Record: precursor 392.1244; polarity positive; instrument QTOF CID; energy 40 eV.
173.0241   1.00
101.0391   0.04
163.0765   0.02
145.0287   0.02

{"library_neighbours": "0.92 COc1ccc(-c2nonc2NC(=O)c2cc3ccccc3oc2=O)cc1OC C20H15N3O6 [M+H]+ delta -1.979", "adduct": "[M+H]+", "candidate_formulas": "C21H17N3O5 (+0.8 ppm), C21H17F4NO2 (-6.2 ppm), C20H18N5O2P (-6.9 ppm), C13H24ClF2N3O4S (+6.9 ppm), C17H27ClNO3PS (+8.6 ppm); 145 CHNOPSFCl formulas within 10 ppm", "formula": "C21H17N3O5", "fragments": "173.0241 C10H5O3+; 101.0391 C8H5+", "smiles": "O=c1oc2ccccc2cc1C(=O)Nc1nonc1-c1ccc(OCCC)cc1"}
